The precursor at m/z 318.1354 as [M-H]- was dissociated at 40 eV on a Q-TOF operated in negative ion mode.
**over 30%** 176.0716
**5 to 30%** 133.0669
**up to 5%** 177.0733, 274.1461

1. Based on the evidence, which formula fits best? C17H21NO5
2. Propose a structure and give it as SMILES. O=C(O)CC1(NC(=O)c2ccc3c(c2)CCOC3)CCOCC1
